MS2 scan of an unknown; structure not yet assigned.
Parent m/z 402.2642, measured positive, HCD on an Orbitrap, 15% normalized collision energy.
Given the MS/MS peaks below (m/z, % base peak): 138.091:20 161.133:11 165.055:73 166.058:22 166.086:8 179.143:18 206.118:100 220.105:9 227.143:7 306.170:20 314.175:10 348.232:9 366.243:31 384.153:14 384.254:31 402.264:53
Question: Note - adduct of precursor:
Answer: [M+H-H2O]+
Question: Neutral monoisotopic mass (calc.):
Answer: 419.2672
Question: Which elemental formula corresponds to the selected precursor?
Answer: C24H36NO4+
Question: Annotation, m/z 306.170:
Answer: C17H24NO4+
Question: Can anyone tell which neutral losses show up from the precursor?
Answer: H2O (water) to 384.254, H4O2 (two waters) to 366.243
Question: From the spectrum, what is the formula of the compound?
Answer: C24H37NO5
Question: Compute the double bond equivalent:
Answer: 7
Question: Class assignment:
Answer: Aspochalasins
Question: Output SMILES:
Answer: CC1=CC2C=C(C)C(C)C3C(CC(C)C)NC(=O)C23C(=O)CC(O)C(O)C(O)CC1
